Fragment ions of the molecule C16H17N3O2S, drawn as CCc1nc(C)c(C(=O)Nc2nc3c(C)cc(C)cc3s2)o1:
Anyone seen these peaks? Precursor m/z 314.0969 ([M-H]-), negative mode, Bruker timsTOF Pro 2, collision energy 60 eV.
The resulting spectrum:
>30% | 110.060 [C6H8NO-], 162.038 [C9H8NS-]
5-30% | 82.065 [C5H8N-], 95.037 [C5H5NO-], 147.015 [C8H5NS-], 150.038 [C8H8NS-], 161.030 [C9H7NS-], 242.076 [C13H12N3S-]
